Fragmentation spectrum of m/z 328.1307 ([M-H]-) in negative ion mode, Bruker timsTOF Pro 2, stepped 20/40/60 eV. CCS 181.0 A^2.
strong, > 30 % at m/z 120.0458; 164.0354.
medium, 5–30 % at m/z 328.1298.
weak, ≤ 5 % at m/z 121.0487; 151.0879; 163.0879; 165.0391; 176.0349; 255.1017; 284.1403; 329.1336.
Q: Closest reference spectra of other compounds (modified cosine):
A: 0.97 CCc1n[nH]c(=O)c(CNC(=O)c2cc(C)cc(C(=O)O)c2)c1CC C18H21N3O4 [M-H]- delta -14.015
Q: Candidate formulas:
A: C17H19N3O4 (+1.3 ppm), C18H15N7 (-2.8 ppm), C14H26ClF2NOS (-3.6 ppm), C16H22F2NO2P (+7.2 ppm); 46 CHNOPSFCl formulas within 10 ppm
Q: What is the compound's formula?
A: C17H19N3O4
Q: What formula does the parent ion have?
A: C17H18N3O4-
Q: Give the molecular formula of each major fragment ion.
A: 164.0354 C8H6NO3-, 163.0879 C9H11N2O-, 151.0879 C8H11N2O-, 120.0458 C7H6NO-
Q: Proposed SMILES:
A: CCc1n[nH]c(=O)c(CNC(=O)c2cccc(C(=O)O)c2)c1CC
